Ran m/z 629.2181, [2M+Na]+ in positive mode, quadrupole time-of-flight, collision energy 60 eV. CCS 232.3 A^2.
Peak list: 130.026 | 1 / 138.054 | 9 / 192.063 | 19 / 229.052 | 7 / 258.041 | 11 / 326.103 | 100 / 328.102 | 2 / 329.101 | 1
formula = C13H21NO5S
groups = carboxylic acid, amide, sulfone, pyrrolidine
smiles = C1CCN(C(=O)CCS(=O)(=O)C2CCCC2)C1C(=O)O
